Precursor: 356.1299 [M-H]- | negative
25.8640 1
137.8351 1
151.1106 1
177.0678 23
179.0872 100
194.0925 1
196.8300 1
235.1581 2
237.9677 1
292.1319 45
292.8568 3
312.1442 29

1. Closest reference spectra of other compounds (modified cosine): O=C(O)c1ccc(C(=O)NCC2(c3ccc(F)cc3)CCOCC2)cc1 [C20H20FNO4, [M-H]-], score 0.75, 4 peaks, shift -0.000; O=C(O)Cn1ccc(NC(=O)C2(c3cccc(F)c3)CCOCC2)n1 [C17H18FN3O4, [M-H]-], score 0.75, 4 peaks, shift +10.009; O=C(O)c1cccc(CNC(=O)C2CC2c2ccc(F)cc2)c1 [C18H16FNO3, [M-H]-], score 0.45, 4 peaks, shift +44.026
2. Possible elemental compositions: C20H20FNO4 (-1.3 ppm), C12H22ClF2N5O3 (-2.1 ppm), C18H20ClN5O (+4.3 ppm), C12H21F2N3O7 (+6.8 ppm); 70 CHNOPSFCl formulas within 10 ppm
3. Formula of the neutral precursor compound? C20H20FNO4
4. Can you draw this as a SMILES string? O=C(O)c1ccc(C(=O)NCC2(c3cccc(F)c3)CCOCC2)cc1
5. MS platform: Bruker timsTOF Pro 2
6. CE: 40 eV
7. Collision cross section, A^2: 216.1
